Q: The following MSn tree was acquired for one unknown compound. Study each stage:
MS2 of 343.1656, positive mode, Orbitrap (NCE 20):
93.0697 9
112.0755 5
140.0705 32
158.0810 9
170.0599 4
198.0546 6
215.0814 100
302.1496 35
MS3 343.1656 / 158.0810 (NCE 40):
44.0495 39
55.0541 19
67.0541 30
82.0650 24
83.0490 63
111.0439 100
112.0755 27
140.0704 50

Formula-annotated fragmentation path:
C19H23N2O4+, minus C12H11NO gives C7H12NO3+
Determine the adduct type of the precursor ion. [M+H]+. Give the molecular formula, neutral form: C19H22N2O4. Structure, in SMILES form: O=C(NC1(CCO)CCOCC1)c1noc2c1CCc1ccccc1-2.
